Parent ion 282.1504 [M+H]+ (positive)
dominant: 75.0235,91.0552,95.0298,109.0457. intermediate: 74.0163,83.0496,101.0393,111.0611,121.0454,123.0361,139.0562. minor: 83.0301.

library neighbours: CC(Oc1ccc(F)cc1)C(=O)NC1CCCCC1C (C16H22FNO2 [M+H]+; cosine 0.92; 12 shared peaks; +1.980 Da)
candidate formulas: C15H20FNO3 (+1.4 ppm), C8H17F2N7O2 (+6.9 ppm), C13H17F2N5 (-7.4 ppm), C8H23N7S2 (-8.9 ppm); 16 CHNOPSFCl formulas within 10 ppm
formula: C15H20FNO3
fragments: 139.0562 C8H8FO+, 121.0454 C8H6F+, 111.0611 C7H8F+, 109.0457 C7H6F+, 95.0298 C6H4F+, 83.0496 C5H7O+, 83.0301 C5H4F+
smiles: CC(Oc1cccc(F)c1)C(=O)NC(C)C1CCOC1
instrument: Bruker timsTOF Pro 2
collision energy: 60 eV
ccs: 165.7
